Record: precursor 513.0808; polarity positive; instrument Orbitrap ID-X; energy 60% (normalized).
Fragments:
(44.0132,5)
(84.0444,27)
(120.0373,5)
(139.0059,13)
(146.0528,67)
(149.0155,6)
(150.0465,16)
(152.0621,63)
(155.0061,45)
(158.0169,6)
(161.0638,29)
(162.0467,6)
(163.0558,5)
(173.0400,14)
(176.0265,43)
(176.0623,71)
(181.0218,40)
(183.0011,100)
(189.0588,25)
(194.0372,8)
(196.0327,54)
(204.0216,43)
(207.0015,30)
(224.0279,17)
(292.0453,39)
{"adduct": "[M+H]+", "formula": "C24H16Cl2F2N6O", "smiles": "CC1=C(C(=O)Nc2cc3cn[nH]c3cc2F)C(c2ccc(Cl)cc2F)N=C(c2ccnc(Cl)c2)N1"}
